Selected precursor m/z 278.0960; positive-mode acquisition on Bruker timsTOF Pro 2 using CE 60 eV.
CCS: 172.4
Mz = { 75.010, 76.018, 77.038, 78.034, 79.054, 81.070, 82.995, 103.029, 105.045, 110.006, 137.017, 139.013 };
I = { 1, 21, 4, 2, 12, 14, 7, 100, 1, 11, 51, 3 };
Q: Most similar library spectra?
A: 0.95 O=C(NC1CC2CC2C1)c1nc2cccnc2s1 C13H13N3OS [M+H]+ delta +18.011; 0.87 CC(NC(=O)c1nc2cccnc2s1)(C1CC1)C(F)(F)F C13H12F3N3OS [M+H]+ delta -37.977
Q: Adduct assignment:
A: [M+H]+
Q: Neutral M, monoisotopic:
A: 277.0885
Q: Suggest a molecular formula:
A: C13H15N3O2S
Q: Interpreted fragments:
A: 137.017 C6H5N2S+; 81.070 C6H9+; 79.054 C6H7+; 77.038 C6H5+
Q: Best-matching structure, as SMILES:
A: O=C(NC1CCC(O)CC1)c1nc2cccnc2s1
